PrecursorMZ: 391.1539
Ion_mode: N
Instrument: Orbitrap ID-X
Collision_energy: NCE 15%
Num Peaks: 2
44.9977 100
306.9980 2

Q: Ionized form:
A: [M+HCOO]-
Q: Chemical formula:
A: C16H19FN6O2
Q: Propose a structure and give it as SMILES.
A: Cc1nnnn1-c1ccc(C(=O)N2CCCC2C(=O)N(C)C)c(F)c1
